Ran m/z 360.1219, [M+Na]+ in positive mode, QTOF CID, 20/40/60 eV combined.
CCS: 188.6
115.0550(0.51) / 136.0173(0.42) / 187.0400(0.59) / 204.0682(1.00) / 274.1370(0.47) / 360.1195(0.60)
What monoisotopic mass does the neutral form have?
337.1314
Elemental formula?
C20H19NO4
What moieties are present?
amide, alcohol, methoxy, benzene ring, pyrrolidine, furan
Suggested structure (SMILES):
COc1cccc(C2CC(O)CN2C(=O)c2cc3ccccc3o2)c1
